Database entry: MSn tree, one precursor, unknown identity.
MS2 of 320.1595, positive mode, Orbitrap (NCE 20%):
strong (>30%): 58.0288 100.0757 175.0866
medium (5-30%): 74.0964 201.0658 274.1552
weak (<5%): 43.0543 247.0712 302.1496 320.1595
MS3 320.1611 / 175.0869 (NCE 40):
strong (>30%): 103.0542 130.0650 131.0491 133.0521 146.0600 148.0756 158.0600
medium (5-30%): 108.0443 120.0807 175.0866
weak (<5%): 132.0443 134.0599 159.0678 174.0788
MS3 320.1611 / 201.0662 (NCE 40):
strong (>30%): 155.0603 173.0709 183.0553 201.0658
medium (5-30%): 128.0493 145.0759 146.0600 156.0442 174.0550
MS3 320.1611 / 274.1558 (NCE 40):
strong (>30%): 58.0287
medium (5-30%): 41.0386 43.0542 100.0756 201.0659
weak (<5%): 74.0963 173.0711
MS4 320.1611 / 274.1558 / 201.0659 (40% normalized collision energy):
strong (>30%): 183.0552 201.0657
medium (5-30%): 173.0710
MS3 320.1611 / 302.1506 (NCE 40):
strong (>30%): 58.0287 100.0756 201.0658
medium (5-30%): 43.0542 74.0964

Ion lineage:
C16H22N3O4+, minus C6H11NO3 gives C10H11N2O+
C16H22N3O4+, minus C5H13NO2 gives C11H9N2O2+
C16H22N3O4+, minus CH2O2 gives C15H20N3O2+, minus C4H11N gives C11H9N2O2+
C16H22N3O4+, minus H2O gives C16H20N3O3+
adduct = [M+H]+
formula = C16H21N3O4
smiles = CC(C)N(C)C(=O)NC(Cc1c[nH]c2ccc(O)cc12)C(=O)O
